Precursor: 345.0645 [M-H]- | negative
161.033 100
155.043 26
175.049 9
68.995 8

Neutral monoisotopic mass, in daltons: 346.0711
Formula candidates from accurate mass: C13H13F3N4O2S (+1.9 ppm), C16H20Cl2O4 (-6.0 ppm), C15H12ClFN6O (-7.9 ppm); 118 CHNOPSFCl formulas within 10 ppm
Formula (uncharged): C13H13F3N4O2S
Formula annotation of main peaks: 175.049 C7H6F3N2-; 161.033 C6H4F3N2-; 68.995 CF3-
Which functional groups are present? amide, pyrazole, thiazole, trifluoromethyl
Write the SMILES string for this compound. O=C(Cn1nc(C(F)(F)F)c2c1CCOC2)NCc1nccs1
What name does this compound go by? N-[(1,3-thiazol-2-yl)methyl]-2-[3-(trifluoromethyl)-1H,4H,6H,7H-pyrano[4,3-c]pyrazol-1-yl]acetamide
MS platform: Bruker timsTOF Pro 2
Collision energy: 60 eV
CCS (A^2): 185.3
